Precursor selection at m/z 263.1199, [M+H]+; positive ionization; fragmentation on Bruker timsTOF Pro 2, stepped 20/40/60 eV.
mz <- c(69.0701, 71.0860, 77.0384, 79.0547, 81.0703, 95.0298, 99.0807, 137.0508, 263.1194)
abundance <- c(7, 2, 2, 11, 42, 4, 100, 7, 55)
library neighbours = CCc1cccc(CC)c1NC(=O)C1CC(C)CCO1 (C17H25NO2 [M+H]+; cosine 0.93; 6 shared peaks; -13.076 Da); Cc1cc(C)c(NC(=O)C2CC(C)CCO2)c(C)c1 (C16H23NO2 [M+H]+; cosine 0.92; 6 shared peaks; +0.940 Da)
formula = C14H15FN2O2
fragments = 137.0508 C7H6FN2+, 99.0807 C6H11O+, 95.0298 C6H4F+, 81.0703 C6H9+, 79.0547 C6H7+, 69.0701 C5H9+
smiles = CC1(c2nc(-c3cccc(F)c3)no2)CCOCC1
name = 3-(3-fluorophenyl)-5-(4-methyloxan-4-yl)-1,2,4-oxadiazole
